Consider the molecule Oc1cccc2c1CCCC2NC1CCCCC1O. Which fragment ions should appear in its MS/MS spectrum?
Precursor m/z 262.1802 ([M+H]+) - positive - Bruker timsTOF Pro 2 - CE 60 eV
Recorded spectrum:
> 107.050[100] C7H7O+
> 132.058[58] C9H8O+
> 91.055[57] C7H7+
> 131.050[38] C9H7O+
> 77.040[23] C6H5+
> 147.081[21] C10H11O+
> 128.063[19] C10H8+
> 119.087[15] C9H11+
> 79.055[13] C6H7+
> 127.055[11] C10H7+
> 103.055[11] C8H7+
> 117.071[9] C9H9+
